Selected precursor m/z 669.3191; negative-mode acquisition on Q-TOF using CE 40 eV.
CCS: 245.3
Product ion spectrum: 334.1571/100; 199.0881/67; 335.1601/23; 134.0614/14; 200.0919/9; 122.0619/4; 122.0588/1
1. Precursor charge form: [2M-H]-
2. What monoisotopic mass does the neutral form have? 335.1634
3. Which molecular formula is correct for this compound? C20H21N3O2
4. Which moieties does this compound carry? amide; benzene ring; pyridine; indole
5. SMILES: C=CCn1cc(C(=O)NCc2c(C)cc(C)[nH]c2=O)c2ccccc21
